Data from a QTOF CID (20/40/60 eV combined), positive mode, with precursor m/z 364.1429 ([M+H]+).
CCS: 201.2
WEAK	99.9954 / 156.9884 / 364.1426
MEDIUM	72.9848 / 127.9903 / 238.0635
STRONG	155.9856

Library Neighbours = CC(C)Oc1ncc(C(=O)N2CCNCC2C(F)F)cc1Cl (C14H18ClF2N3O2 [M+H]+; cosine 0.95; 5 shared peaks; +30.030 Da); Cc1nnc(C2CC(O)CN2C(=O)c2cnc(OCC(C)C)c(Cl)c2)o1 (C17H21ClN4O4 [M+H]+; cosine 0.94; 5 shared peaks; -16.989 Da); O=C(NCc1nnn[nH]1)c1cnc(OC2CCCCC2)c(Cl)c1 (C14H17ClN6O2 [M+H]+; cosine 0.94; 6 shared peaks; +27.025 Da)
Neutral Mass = 363.1350
Formula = C18H22ClN3O3
Groups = amide; pyridine; aryl chloride
Smiles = CCc1onc(C)c1NC(=O)c1cnc(OC2CCCCC2)c(Cl)c1
